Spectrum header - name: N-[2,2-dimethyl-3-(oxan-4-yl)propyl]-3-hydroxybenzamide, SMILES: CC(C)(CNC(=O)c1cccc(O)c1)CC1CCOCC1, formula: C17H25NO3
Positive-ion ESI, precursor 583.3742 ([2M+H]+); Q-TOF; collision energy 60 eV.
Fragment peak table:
121.029   100;
138.056   9;
93.034   6;
137.133   5;
292.190   4
